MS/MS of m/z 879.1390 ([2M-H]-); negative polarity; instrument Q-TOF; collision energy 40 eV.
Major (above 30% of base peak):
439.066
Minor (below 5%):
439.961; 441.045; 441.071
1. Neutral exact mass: 440.0736
2. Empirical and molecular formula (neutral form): C22H21BrN2O3
3. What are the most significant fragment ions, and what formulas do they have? 439.066 C22H20BrN2O3-
